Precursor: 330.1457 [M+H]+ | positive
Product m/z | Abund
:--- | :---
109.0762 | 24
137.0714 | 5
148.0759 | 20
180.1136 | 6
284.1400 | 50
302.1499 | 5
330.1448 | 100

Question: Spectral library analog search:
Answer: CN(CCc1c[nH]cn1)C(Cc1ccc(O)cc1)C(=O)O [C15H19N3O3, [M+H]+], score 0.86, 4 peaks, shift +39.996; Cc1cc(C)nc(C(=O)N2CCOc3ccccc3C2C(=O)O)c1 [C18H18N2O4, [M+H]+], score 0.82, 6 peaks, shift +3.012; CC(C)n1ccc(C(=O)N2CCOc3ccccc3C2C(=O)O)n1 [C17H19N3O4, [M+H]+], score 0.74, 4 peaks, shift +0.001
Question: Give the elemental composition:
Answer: C17H19N3O4
Question: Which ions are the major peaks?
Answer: 302.1499 C16H20N3O3+, 284.1400 C16H18N3O2+, 180.1136 C9H14N3O+, 148.0759 C9H10NO+, 137.0714 C7H9N2O+, 109.0762 C6H9N2+
Question: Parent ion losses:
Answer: CO (carbon monoxide) to 302.1499; CH2O2 (formic acid (or H2O + CO)) to 284.1400
Question: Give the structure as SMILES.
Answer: Cc1cc(C)n(CC(=O)N2CCOc3ccccc3C2C(=O)O)n1
Question: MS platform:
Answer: Bruker timsTOF Pro 2
Question: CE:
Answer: 20 eV
